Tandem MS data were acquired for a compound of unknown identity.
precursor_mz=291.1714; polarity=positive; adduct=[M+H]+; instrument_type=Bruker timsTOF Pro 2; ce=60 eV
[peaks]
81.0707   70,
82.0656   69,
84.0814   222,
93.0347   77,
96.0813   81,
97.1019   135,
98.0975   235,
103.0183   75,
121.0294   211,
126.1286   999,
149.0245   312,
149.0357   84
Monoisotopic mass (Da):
290.1630
Assignment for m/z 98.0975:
C6H12N+
The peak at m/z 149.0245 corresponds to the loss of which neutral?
C8H18N2
What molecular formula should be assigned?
C16H22N2O3
Ring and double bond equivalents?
7
Which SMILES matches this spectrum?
CC1(C)CNCCC(NC(=O)c2ccc(C(=O)O)cc2)C1
Record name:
4-[(6,6-dimethylazepan-4-yl)carbamoyl]benzoic acid
